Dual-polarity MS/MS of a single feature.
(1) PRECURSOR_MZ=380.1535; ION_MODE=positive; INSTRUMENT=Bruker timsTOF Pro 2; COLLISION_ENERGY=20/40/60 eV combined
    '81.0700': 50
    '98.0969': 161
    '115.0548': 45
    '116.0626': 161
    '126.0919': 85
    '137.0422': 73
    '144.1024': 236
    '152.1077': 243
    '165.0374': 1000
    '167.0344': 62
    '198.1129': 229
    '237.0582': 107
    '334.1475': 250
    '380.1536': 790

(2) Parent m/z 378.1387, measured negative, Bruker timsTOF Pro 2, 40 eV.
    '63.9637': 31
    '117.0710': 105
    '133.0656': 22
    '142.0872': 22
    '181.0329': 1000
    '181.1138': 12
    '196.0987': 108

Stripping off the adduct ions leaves 379.1462 from 380.1535 as [M+H]+; 379.1460 from 378.1387 as [M-H]-.
Which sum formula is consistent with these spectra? C19H25NO5S
Assign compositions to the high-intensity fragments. from the [M+H]+ precursor, 334.1475 C18H24NO3S+, 198.1129 C10H16NO3+, 165.0374 C9H9OS+, 152.1077 C9H14NO+, 144.1024 C7H14NO2+
Output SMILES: C1CC(C)(C(=O)O)CCN1C(=O)CCS(=O)(=O)c1ccc2c(c1)CCC2
